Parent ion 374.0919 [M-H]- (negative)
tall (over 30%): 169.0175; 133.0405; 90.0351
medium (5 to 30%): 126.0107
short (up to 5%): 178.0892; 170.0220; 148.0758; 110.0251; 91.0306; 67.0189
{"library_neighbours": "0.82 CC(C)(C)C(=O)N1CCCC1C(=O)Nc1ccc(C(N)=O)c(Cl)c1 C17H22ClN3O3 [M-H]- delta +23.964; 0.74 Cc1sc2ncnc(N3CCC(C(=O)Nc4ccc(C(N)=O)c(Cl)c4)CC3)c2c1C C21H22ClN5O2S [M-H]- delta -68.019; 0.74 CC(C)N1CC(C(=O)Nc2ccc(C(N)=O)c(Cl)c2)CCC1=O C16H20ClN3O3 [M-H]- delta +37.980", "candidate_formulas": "C18H18ClN3O4 (+1.6 ppm), C11H20F2N3O7P (-4.0 ppm), C9H17ClF3N9S (+6.3 ppm), C16H17F4N3OS (-9.8 ppm); 127 CHNOPSFCl formulas within 10 ppm", "formula": "C18H18ClN3O4", "precursor_ion": "C18H17ClN3O4-", "rdbe": "11", "groups": "amide; benzene ring; piperidine; furan; aryl chloride", "smiles": "NC(=O)c1ccc(NC(=O)C2CCN(C(=O)c3ccoc3)CC2)cc1Cl", "instrument": "Bruker timsTOF Pro 2", "collision_energy": "60 eV", "ccs": "194.5"}
